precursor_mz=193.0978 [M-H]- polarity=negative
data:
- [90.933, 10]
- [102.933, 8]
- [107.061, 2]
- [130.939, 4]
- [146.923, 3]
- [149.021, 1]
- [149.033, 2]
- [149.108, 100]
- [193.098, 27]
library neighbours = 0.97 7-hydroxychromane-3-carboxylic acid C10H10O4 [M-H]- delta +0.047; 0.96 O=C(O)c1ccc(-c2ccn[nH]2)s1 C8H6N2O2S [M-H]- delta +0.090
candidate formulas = C5H15ClN6 (+2.1 ppm), C10H14N2O2 (-2.3 ppm)
formula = C10H14N2O2
smiles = C(=O)(O)C1CC(C)c2nc(C)cn2C1
instrument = Orbitrap ID-X
collision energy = 20% (normalized)
